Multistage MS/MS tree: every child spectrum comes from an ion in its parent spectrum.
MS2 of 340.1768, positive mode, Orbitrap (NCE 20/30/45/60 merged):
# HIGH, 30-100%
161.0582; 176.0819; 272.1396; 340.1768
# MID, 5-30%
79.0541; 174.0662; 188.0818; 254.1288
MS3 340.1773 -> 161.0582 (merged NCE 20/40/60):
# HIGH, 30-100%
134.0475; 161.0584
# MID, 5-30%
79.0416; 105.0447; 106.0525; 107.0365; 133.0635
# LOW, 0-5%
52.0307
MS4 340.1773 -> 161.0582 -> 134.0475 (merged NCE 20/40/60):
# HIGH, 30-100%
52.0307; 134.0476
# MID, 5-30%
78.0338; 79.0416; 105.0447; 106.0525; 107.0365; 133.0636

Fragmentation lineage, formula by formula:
C18H22N5O2+ -(C10H15N2O)-> C8H7N3O+ -(CHN)-> C7H6N2O+
Adduct	[M+H]+
Formula	C18H21N5O2
Smiles	COc1cccc2c(NC3CC(Cn4ccnc4)CC3O)ncnc12
